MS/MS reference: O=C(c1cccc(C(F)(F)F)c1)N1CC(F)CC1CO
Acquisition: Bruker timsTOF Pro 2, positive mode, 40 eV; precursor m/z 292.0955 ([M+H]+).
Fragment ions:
tall [30-100%]: [145.0265 173.0224]
medium [5-30%]: [82.0658 [C5H8N+] 102.0719 [C5H9FN+]]
short [0-5%]: [274.0863 [C13H12F4NO+]]
CCS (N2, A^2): 160.8
